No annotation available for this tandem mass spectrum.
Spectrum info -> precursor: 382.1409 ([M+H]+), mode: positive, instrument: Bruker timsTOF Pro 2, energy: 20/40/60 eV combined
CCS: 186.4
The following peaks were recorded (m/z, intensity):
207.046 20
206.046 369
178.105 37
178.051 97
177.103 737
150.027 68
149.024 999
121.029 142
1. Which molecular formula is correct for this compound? C20H19N3O5
2. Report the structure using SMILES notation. O=C(CNC(=O)c1ccc2c(c1)OCO2)Nc1cccc(N2CCCC2=O)c1
